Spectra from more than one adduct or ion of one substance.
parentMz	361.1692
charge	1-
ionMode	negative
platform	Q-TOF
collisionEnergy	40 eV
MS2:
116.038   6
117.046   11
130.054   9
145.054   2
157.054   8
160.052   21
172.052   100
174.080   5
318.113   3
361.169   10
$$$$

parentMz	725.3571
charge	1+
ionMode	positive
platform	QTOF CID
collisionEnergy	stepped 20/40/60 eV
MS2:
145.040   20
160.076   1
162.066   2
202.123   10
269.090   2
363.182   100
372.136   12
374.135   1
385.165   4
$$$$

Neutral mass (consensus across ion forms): 362.1765 from 361.1692 as [M-H]-; 362.1749 from 725.3571 as [2M+H]+
Formula	C21H22N4O2
Fragments	from the [M-H]- precursor, 174.080 C10H10N2O-; 172.052 C9H6N3O-; 160.052 C8H6N3O-; 117.046 C7H5N2-; 116.038 C7H4N2-
Smiles	CCCOc1ccc2[nH]cc(CCNC(=O)c3cncc4[nH]ccc34)c2c1
Name	N-[2-(5-propoxy-1H-indol-3-yl)ethyl]-1H-pyrrolo[2,3-c]pyridine-4-carboxamide
